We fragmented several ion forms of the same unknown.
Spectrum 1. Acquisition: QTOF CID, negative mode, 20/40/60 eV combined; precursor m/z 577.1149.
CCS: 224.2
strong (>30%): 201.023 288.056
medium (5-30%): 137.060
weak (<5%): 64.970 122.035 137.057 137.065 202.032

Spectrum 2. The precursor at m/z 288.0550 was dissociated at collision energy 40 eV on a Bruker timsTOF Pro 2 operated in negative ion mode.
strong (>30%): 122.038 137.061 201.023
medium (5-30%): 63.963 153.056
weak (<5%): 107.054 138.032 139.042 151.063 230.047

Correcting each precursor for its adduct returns 289.0611 from 577.1149 as [2M-H]-; 289.0623 from 288.0550 as [M-H]-.
Top-ranked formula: C11H15NO6S
Interpreted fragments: from the [2M-H]- precursor, 288.056 C11H14NO6S-, 201.023 C8H9O4S-, 137.060 C8H9O2-
What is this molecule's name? 2-(N-methyl-3,5-dimethoxybenzenesulfonamido)acetic acid
Write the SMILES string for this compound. COc1cc(OC)cc(S(=O)(=O)N(C)CC(=O)O)c1
